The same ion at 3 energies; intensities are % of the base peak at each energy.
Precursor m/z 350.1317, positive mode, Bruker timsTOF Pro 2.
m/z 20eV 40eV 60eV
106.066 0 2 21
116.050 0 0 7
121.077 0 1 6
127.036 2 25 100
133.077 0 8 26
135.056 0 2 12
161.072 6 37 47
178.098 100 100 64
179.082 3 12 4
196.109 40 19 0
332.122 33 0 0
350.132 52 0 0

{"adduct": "[M+H]+", "fragments": "332.122 C17H16F2N3O2+, 127.036 C7H5F2+", "formula": "C17H17F2N3O3", "smiles": "O=C(O)c1cn[nH]c1C1CCCCN1C(=O)Cc1ccc(F)cc1F"}
